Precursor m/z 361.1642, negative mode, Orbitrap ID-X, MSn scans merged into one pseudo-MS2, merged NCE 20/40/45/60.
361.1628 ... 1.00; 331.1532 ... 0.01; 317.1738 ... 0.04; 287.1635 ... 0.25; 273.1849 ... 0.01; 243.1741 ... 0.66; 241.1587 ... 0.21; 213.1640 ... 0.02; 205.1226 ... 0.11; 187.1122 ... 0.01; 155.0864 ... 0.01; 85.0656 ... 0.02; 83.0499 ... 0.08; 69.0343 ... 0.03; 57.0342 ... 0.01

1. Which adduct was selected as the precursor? [M-H]-
2. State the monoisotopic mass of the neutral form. 362.1729
3. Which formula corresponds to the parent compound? C20H26O6
4. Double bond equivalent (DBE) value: 8
5. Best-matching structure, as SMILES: CC1CCC23COC(=O)C2=CC(O)CC3C1(C)CCC1=CC(O)OC1=O
